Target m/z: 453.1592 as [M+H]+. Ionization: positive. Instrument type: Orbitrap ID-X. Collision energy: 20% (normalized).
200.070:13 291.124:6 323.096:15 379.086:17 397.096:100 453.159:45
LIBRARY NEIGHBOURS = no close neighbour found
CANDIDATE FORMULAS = C23H24N4O4S (+0.2 ppm), C15H20N10O7 (+0.6 ppm), C15H23ClF6N6O (-1.5 ppm), C18H30ClF4O4P (+2.8 ppm), C17H27Cl2F5N4 (-3.0 ppm); 137 CHNOPSFCl formulas within 5 ppm
FORMULA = C23H24N4O4S
FRAGMENTS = 397.096 C19H17N4O4S+, 379.086 C19H15N4O3S+, 323.096 C17H15N4OS+
SMILES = c1cnccc1-c1nnc(SC2CCc3ccccc3N(CC(=O)OC(C)(C)C)C2=O)o1
